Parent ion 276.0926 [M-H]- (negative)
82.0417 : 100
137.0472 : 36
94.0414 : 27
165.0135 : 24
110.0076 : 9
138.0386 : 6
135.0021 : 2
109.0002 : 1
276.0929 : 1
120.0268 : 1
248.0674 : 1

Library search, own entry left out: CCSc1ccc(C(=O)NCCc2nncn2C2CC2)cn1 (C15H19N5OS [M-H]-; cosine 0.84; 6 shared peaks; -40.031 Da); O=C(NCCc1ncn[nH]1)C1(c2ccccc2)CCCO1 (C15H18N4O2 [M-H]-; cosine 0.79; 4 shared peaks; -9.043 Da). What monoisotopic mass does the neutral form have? 277.0997. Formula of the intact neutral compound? C12H15N5OS. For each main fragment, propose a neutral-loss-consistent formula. 165.0135 C7H5N2OS-; 137.0472 C5H5N4O-; 110.0076 C5H4NS-; 94.0414 C4H4N3-; 82.0417 C3H4N3-. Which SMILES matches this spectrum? CCSc1ccc(C(=O)NCCc2nnc[nH]2)cn1. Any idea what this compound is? 6-(ethylsulfanyl)-N-[2-(4H-1,2,4-triazol-3-yl)ethyl]pyridine-3-carboxamide. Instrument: Bruker timsTOF Pro 2. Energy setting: 40 eV. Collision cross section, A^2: 170.3.
